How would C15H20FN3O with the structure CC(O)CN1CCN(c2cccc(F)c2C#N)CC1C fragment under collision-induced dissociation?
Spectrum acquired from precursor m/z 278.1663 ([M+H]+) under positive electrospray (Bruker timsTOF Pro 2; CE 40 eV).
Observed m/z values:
84.081 62 C5H10N+
147.036 100 C8H4FN2+
149.052 27 C8H6FN2+
150.066 32
163.067 68 C9H8FN2+
175.067 67 C10H8FN2+
186.071 25 C12H9FN+
216.094 74 C12H11FN3+
CCS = 163.1
